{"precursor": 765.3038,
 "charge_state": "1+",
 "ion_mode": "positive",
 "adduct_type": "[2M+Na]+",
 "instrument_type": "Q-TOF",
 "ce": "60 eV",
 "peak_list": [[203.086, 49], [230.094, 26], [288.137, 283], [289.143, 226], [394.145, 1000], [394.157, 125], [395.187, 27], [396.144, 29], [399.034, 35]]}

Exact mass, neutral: 371.1555. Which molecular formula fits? C21H25NO3S. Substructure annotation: amide, sulfone, benzene ring. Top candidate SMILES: CC(C)(C(=O)NCC(c1ccccc1)c1ccccc1)S(=O)(=O)C1CC1.
